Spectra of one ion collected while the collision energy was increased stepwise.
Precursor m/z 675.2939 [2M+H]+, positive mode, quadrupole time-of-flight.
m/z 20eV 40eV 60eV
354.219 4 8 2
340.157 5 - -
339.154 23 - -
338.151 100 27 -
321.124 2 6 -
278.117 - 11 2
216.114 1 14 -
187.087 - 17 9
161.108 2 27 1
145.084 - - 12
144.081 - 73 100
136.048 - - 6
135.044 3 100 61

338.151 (C19H20N3O3+) rules the low-energy spectrum, and 144.081 (C10H10N+) rules the high-energy one.
Give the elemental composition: C19H19N3O3. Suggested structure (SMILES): O=C(NCCc1c[nH]c2ccccc12)NCc1ccc2c(c1)OCO2.
